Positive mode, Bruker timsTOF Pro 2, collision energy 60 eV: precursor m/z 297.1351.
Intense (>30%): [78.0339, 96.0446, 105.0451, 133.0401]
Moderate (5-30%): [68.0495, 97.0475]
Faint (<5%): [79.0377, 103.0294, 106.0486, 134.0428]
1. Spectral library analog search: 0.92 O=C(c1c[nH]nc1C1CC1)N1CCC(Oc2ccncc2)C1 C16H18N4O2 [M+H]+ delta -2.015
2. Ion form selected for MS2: [M+H]+
3. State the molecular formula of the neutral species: C16H16N4O2
4. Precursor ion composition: C16H17N4O2+
5. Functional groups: amide, nitrile, pyridine, pyrrolidine
6. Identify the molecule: 1-methyl-5-[3-(pyridin-3-yloxy)pyrrolidine-1-carbonyl]-1H-pyrrole-3-carbonitrile
7. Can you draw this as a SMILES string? Cn1cc(C#N)cc1C(=O)N1CCC(Oc2cccnc2)C1
